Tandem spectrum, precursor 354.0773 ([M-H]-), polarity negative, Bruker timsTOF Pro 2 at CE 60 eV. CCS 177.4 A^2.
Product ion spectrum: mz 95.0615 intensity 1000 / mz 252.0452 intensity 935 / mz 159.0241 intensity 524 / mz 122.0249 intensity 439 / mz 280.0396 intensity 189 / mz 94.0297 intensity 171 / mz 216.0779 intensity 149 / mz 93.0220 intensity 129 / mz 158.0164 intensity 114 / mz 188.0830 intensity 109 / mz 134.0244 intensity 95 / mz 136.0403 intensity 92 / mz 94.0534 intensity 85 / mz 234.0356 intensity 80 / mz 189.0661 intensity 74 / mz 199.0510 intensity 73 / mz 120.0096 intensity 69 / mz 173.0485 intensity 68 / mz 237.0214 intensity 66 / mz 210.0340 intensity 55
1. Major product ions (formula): 280.0396 C11H10N3O4S-, 136.0403 C7H6NO2-, 134.0244 C7H4NO2-, 95.0615 C5H7N2-, 94.0534 C5H6N2-
2. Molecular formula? C14H17N3O6S
3. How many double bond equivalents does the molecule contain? 8
4. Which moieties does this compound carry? carboxylic acid; methoxy; aniline nitrogen; sulfonamide; benzene ring; pyrazole
5. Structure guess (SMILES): COc1cc(C(=O)O)cc(NS(=O)(=O)c2cnn(C)c2C)c1OC
